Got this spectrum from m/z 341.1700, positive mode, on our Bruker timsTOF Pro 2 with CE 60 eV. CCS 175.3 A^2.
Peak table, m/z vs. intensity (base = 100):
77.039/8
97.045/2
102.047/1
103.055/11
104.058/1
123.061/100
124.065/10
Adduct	[M+H]+
Neutral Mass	340.1621
Precursor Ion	C17H26FN2O2S+
Formula	C17H25FN2O2S
Rdbe	6
Smiles	Cc1cc(CN2CCC(N3CCS(=O)(=O)CC3)CC2)ccc1F
